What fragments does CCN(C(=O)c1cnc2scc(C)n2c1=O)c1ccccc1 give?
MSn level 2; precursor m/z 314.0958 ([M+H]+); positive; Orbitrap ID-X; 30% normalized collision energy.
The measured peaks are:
above 30% of base peak	211.0172 / 193.0066 [C8H5N2O2S+]
5-30%	143.0271
below 5%	148.0753 [C9H10NO+] / 135.0441
